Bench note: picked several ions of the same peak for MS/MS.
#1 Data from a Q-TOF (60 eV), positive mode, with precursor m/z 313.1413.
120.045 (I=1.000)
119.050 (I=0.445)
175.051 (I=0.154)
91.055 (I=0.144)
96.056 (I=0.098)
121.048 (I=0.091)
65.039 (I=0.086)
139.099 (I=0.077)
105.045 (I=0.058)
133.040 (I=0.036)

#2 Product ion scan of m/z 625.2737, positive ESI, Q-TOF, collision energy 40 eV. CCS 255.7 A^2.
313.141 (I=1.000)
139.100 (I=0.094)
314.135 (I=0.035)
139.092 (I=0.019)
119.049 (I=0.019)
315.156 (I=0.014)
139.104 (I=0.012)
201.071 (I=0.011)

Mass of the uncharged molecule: 312.1340 from 313.1413 as [M+H]+; 312.1332 from 625.2737 as [2M+H]+.
Question: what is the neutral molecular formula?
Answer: C15H16N6O2
Question: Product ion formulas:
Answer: from the [2M+H]+ precursor, 313.141 C15H17N6O2+
Question: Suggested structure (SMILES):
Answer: Cc1ccc(-c2cc(C(=O)N3CCn4c(C)nnc4C3)[nH]n2)o1
Question: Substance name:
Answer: 5-{3-methyl-5H,6H,7H,8H-[1,2,4]triazolo[4,3-a]pyrazine-7-carbonyl}-3-(5-methylfuran-2-yl)-1H-pyrazole
